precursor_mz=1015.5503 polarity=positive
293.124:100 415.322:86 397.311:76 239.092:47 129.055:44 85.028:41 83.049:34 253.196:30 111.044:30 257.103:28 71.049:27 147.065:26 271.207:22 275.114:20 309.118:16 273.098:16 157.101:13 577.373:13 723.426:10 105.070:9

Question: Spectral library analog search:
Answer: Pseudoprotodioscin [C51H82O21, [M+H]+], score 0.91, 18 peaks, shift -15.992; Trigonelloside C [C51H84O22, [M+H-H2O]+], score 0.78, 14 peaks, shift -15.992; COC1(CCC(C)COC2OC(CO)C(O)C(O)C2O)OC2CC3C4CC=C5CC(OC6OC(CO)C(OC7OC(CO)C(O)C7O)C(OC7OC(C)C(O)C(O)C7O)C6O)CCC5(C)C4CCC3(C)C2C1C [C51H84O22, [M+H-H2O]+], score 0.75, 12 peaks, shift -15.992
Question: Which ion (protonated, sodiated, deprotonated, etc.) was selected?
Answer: [M+H]+
Question: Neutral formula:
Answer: C51H82O20
Question: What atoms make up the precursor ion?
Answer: C51H83O20+
Question: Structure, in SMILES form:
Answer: CC1CCC2(OC1)OC1CC3C4CC=C5CC(OC6OC(CO)C(OC7OC(C)C(OC8OC(C)C(O)C(O)C8O)C(O)C7O)C(O)C6OC6OC(C)C(O)C(O)C6O)CCC5(C)C4CCC3(C)C1C2C
Question: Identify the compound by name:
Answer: Formosanin C
Question: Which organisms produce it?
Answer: Paris polyphylla, Trachycarpus wagnerianus and 3 more
Question: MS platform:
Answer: Orbitrap ID-X
Question: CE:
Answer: stepped or merged NCE 15/20/60
